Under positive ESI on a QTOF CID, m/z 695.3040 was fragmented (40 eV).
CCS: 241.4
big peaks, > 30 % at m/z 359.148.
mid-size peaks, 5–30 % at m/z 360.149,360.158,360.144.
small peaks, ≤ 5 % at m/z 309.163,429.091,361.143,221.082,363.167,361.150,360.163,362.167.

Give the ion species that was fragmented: [2M+Na]+
Formula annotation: C19H20N4O2
Identify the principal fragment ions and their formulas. 359.148 C19H20N4NaO2+
Translate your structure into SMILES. COc1ccc(C2CCCN2C(=O)Cn2nnc3ccccc32)cc1
